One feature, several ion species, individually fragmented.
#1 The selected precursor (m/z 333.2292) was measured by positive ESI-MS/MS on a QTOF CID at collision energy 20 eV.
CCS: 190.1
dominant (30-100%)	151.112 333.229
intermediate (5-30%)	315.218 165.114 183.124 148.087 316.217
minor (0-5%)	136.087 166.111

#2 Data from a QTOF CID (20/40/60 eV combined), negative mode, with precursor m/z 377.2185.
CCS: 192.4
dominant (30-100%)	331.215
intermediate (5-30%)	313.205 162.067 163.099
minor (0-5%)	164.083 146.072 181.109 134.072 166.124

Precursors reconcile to 332.2219 from 333.2292 as [M+H]+, 332.2203 from 377.2185 as [M+HCOO]-.
formula	C18H28N4O2
fragments	from the [M+H]+ precursor, 315.218 C18H27N4O+; 183.124 C8H15N4O+; 165.114 C8H13N4+; 151.112 C10H15O+; 148.087 C8H10N3+
smiles	CC1(C)CCC(=CC(=O)NCC2CC(c3nnc[nH]3)CC2O)CC1
